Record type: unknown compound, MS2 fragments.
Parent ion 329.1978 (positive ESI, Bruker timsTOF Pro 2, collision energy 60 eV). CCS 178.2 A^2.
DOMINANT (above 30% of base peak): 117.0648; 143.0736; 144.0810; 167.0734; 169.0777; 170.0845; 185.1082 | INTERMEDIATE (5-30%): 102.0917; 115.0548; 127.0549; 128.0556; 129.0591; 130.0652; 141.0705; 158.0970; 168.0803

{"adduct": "[M+H]+", "formula": "C18H24N4O2", "smiles": "Cc1cc(C)n(-c2ccccc2CNC(=O)N2CCCC2CO)n1"}
